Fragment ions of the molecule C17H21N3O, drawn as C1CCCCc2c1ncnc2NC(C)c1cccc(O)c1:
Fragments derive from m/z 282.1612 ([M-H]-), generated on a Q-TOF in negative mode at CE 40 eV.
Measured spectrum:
30-100%: 162.1035,119.0497
5-30%: 160.0873
0-5%: 135.0924
Ion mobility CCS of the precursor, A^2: 179.6
